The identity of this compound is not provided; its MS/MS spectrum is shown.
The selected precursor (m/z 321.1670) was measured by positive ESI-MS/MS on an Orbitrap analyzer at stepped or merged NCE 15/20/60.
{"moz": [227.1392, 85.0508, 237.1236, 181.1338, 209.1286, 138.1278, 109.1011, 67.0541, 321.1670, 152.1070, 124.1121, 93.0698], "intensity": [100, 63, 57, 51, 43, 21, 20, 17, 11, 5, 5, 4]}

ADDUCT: [M+H]+
FORMULA: C14H20N6O3
SMILES: CCC1CCC2(CC1)NC(=O)N(CC(=O)Nc1ncn[nH]1)C2=O
